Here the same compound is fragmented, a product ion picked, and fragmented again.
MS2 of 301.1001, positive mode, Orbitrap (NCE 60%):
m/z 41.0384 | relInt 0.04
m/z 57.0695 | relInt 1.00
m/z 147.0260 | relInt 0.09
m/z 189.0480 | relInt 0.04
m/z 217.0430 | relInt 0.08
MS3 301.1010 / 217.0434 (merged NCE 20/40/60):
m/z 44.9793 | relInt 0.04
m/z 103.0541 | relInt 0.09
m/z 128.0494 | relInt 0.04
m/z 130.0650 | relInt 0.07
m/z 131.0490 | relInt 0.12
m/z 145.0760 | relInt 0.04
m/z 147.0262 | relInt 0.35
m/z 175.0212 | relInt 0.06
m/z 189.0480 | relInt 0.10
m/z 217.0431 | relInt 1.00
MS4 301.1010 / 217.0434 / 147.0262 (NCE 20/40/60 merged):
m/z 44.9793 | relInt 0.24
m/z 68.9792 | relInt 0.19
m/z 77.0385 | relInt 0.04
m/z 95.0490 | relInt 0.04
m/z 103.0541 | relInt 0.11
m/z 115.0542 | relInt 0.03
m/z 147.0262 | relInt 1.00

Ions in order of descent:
C16H17N2O2S+, minus C5H8O gives C11H9N2OS+
{"adduct": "[M+H]+", "formula": "C16H16N2O2S", "smiles": "CC(C)(C)C(=O)Nc1nc(-c2cc3ccccc3o2)cs1"}
